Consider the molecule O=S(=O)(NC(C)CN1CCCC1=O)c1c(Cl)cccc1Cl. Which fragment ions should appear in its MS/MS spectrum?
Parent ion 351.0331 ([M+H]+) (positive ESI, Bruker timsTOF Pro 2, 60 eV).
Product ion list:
- s (30-100%): 98.097, 126.092
- m (5-30%): 69.035, 96.082, 98.061, 108.984, 125.108
- w (0-5%): 70.067, 81.071, 82.066, 86.061, 93.059, 108.081, 132.964, 144.961, 160.955
CCS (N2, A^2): 169.2
